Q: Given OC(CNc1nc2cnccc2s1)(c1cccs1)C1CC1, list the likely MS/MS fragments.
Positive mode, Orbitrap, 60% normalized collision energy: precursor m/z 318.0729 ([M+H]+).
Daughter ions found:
<mz>97.0106 115.0542 116.0621 125.0168 134.0185 136.0090 137.0169 147.0263 149.0420 151.0200 152.0277 164.0278 226.0438 232.0125 257.0206 266.0750</mz>
<I>21 45 11 16 34 23 17 8 16 18 87 16 8 8 8 100</I>
<assignment>"C5H5S+" "" "" "" "C8H6S+" "C6H4N2S+" "C6H5N2S+" "C9H7S+" "C9H9S+" "C6H5N3S+" "C6H6N3S+" "C7H6N3S+" "" "" "C13H9N2S2+" ""</assignment>
